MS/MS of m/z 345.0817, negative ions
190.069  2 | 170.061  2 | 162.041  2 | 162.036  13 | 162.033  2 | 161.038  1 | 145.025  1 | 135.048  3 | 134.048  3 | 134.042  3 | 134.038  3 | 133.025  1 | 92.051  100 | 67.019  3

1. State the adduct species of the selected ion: [M-H]-
2. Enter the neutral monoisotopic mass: 346.0884
3. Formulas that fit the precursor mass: C18H16ClFN2O2 (+1.6 ppm), C9H23N4O4PS2 (-2.5 ppm), C16H12F2N4O3 (+3.6 ppm); 98 CHNOPSFCl formulas within 10 ppm
4. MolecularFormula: C18H16ClFN2O2
5. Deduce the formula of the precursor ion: C18H15ClFN2O2-
6. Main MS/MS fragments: 162.036 C9H5FNO-; 135.048 C8H6FN-
7. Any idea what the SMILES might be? O=C(Nc1ccccc1)C1CCCN1C(=O)c1ccc(F)cc1Cl
8. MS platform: Bruker timsTOF Pro 2
9. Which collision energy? 60 eV
10. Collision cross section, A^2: 176.5
